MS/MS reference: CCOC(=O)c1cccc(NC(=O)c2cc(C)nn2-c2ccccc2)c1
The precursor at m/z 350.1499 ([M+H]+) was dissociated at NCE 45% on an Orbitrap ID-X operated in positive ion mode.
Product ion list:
96.081:18 118.065:9 127.050:5 146.024:8 159.092:100 167.061:5 185.071:92 236.094:9 248.118:6 304.108:45 322.117:9
